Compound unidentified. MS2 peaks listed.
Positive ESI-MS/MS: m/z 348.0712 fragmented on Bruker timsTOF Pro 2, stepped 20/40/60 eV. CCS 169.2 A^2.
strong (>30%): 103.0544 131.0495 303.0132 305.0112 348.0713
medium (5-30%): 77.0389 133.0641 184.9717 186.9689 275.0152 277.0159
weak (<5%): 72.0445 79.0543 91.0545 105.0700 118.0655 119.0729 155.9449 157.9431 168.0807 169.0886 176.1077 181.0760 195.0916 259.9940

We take [M+H]+, so the intact neutral weighs 348.0712 - 1.0073 = 347.0639 Da.
The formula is C16H18BrN3O (+1.7 ppm, RDBE 9).
The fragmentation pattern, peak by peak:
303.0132 C14H12BrN2O+, loss of dimethylamine or ethylamine (C2H7N)
184.9717 C6H6BrN2+, loss of C10H13NO
133.0641 C9H9O+, loss of C7H10BrN3
131.0495 C9H7O+, loss of C7H12BrN3
105.0700 C8H9+, loss of C8H10BrN3O
103.0544 C8H7+, loss of C8H12BrN3O
77.0389 C6H5+, loss of C10H14BrN3O; phenyl
Parts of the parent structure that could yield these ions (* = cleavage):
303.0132 *C(=O)c1cccc(CCNc2ccc(Br)cn2)c1
184.9717 *CNc1ccc(Br)cn1
133.0641 *CCc1cccc(C(*)=O)c1
131.0495 *CCc1cccc(C(*)=O)c1
Result: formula C16H18BrN3O, SMILES CN(C)C(=O)c1cccc(CCNc2ccc(Br)cn2)c1
